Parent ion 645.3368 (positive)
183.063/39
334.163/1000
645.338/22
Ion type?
[2M+Na]+
Provide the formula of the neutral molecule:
C16H25NO5
Top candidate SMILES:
O=C(O)C1CC2CCCCC2N1C(=O)COCC1CCCO1
Instrument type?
Bruker timsTOF Pro 2
Which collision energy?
20/40/60 eV combined
Collision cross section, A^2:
249.1
